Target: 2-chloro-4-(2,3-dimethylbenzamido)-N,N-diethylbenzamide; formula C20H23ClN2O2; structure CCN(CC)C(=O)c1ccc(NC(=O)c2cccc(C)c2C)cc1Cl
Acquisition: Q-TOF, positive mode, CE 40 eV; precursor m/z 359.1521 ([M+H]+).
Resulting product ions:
133.066; 1.00 | 105.071; 0.21
72.045; 0.05 | 100.076; 0.04
359.152; 0.02
Ion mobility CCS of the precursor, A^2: 194.6
